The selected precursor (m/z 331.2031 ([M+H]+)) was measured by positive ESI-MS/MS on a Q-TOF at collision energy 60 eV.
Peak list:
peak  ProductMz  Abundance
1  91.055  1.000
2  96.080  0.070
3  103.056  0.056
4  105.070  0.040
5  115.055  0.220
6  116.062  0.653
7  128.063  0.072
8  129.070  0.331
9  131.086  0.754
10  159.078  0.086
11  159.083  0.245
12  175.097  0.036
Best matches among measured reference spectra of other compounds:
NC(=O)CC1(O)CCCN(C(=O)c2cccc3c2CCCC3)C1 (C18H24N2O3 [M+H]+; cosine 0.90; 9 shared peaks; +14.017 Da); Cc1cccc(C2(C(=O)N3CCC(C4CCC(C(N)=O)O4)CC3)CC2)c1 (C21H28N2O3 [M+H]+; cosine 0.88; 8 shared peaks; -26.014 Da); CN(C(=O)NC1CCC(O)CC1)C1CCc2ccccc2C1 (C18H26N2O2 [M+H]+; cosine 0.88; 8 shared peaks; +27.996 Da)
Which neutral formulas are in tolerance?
C18H31ClO3 (-1.1 ppm), C10H28FN6O3P (+4.1 ppm), C19H26N2O3 (+4.5 ppm), C14H27ClN6O (+7.1 ppm); 27 CHNOPSFCl formulas within 10 ppm
Formula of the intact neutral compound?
C19H26N2O3
Which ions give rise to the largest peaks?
159.083 C11H11O+; 159.078 C6H11N2O3+; 131.086 C10H11+; 129.070 C10H9+; 128.063 C10H8+; 116.062 C9H8+; 115.055 C9H7+; 91.055 C7H7+
Fingerprint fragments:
91.055 = benzyl/tropylium
Anyone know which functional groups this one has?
amide, alcohol, benzene ring, piperidine
Structure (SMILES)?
CNC(=O)CC1(O)CCCN(C(=O)c2ccc(C)c3c2CCC3)C1
